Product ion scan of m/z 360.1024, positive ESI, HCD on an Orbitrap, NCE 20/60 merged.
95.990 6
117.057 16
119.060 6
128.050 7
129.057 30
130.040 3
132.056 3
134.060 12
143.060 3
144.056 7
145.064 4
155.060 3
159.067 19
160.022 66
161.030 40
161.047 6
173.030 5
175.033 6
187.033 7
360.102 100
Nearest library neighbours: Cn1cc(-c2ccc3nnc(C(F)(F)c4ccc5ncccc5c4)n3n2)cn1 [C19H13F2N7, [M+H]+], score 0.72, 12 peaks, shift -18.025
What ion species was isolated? [M+H]+
Proposed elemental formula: C18H13N7S
Ion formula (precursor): C18H14N7S+
Top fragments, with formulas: 161.030 C9H7NS+, 160.022 C9H6NS+, 129.057 C9H7N+, 128.050 C9H6N+
Single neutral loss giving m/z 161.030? C9H7N6
Putative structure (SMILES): Cn1cc(-c2ccc3nnc(Sc4ccc5ncccc5c4)n3n2)cn1
